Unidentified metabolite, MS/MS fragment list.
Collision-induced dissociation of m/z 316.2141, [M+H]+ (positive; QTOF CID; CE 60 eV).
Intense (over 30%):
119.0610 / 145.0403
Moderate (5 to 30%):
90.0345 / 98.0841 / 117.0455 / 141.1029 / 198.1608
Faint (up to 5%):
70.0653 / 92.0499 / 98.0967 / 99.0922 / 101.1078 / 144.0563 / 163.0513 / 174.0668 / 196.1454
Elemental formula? C17H25N5O. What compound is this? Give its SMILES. C(C)(CNC(=O)c1nc2ccccc2[nH]1)CN1CCN(C)CC1.
